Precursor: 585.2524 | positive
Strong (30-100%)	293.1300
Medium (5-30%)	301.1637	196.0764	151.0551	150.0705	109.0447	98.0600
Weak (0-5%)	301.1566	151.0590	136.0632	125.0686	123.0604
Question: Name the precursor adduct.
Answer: [2M+H]+
Question: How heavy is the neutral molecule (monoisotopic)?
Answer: 292.1223
Question: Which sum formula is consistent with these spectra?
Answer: C15H17FN2O3
Question: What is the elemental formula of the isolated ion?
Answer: C30H35F2N4O6+
Question: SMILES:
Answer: CN1C(=O)CCC1C(=O)NC1(c2ccccc2F)COC1
Question: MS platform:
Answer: Bruker timsTOF Pro 2
Question: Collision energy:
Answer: 20/40/60 eV combined
Question: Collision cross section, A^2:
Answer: 242.9
